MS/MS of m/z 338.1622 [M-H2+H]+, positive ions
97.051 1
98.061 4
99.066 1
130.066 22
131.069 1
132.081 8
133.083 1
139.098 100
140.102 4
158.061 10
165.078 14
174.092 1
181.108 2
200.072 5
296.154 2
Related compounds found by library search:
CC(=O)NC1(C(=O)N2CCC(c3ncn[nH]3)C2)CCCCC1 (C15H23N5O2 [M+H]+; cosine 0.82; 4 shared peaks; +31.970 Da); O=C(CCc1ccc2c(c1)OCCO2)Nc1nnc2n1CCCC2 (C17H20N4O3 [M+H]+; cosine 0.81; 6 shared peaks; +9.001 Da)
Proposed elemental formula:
C18H21N5O2
MS2 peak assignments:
165.078 C7H9N4O+, 139.098 C6H11N4+, 130.066 C9H8N+
Identify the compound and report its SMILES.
CC(=O)N1Cc2ccccc2CC1C(=O)Nc1nnc(C)n1C1CC1
Instrument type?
Bruker timsTOF Pro 2
Energy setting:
40 eV
